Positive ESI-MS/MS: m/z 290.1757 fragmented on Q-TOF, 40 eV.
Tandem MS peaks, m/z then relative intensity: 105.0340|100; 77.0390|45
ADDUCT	[M+H]+
FORMULA	C17H23NO3
SMILES	CC1CCCC(NC(=O)COC(=O)c2ccccc2)C1C
